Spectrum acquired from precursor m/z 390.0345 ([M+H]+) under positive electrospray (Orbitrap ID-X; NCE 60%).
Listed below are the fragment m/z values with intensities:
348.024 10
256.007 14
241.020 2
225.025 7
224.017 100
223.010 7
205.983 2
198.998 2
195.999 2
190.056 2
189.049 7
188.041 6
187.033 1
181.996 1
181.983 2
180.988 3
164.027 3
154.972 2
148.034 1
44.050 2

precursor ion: C14H17ClN3O4S2+
formula: C14H16ClN3O4S2
class: Benzenoids > Benzene and substituted derivatives > Benzenesulfonamides
name: PIK-93
smiles: CC(=O)Nc1nc(C)c(-c2ccc(Cl)c(S(=O)(=O)NCCO)c2)s1
